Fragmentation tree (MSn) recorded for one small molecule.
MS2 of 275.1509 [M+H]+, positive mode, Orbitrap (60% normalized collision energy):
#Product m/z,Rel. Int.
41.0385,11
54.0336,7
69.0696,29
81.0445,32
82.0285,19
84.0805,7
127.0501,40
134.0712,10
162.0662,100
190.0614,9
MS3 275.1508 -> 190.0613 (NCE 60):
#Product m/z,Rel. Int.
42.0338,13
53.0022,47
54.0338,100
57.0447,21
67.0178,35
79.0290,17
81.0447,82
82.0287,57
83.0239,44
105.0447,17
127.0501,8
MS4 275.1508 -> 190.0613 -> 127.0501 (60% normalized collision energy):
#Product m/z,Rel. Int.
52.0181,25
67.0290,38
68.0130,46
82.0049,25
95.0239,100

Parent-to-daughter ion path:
C14H19N4O2+ -(C5H11N)-> C9H8N3O2+
Q: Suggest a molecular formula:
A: C14H18N4O2
Q: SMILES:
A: COc1ccc2nc(C)c(C(=O)N3CCCCC3)n2n1
